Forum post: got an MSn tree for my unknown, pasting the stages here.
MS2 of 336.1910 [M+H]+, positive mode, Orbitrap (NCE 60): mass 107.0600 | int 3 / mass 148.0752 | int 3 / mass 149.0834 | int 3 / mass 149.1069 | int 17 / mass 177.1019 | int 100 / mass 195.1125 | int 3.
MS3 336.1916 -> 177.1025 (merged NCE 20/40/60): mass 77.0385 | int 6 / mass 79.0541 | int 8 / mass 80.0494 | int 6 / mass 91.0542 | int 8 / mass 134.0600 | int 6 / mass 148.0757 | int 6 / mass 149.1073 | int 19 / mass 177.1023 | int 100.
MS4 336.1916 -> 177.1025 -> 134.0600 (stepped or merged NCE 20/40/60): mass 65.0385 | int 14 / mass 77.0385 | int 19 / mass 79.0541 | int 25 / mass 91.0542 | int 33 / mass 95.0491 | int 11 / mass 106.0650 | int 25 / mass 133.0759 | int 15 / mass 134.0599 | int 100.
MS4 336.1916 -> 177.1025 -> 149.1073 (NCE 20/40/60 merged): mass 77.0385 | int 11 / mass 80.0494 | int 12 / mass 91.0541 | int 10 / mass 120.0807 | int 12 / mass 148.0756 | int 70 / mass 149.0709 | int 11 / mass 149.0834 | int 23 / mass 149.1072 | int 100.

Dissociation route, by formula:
C17H26N3O4+ -(C7H13NO3)-> C10H13N2O+ -(C2H5N)-> C8H8NO+
C17H26N3O4+ -(C7H13NO3)-> C10H13N2O+ -(CO)-> C9H13N2+
{"formula": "C17H25N3O4", "smiles": "CC(C)CC(NC(=O)Cn1nc2c(cc1=O)CCCCC2)C(=O)O"}
